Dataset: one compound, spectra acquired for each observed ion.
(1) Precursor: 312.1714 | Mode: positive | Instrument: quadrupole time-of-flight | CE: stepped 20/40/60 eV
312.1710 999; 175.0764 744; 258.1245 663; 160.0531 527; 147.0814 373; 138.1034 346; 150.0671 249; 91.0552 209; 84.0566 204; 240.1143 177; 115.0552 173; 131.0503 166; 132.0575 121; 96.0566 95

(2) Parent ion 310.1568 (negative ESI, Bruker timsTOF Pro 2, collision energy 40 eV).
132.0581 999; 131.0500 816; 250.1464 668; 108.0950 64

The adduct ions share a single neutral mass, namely 311.1641 from 312.1714 as [M+H]+, 311.1641 from 310.1568 as [M-H]-.
Best-fit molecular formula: C18H21N3O2
Determine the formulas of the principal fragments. from the [M-H]- precursor, 132.0581 C7H6N3-, 131.0500 C9H7O-, 108.0950 C8H12-
Report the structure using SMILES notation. COc1ccccc1C1CC1C(=O)Nc1ccnn1C1CCC1
Identify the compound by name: rac-(1R,2R)-N-(1-cyclobutyl-1H-pyrazol-5-yl)-2-(2-methoxyphenyl)cyclopropane-1-carboxamide
